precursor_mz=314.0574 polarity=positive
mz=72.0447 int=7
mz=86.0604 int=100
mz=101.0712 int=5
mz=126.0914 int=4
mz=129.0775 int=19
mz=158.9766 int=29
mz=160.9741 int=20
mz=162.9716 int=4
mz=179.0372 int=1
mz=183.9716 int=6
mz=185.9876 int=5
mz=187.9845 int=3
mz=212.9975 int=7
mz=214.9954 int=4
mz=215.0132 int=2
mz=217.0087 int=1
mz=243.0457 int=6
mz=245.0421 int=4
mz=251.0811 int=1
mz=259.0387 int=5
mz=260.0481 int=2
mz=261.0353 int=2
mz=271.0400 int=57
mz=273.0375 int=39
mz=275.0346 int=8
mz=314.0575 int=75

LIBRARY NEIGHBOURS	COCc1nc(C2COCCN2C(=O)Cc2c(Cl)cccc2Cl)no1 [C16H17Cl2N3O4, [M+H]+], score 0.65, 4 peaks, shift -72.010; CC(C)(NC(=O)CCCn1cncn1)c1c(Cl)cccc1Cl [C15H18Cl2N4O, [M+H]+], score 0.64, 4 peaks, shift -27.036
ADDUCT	[M+H]+
NEUTRAL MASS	313.0497
FORMULA	C12H13Cl2N5O
SMILES	CCNC(=O)Cn1nnc(Cc2ccc(Cl)c(Cl)c2)n1
INSTRUMENT	Bruker timsTOF Pro 2
COLLISION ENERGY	20 eV
CCS	173.4
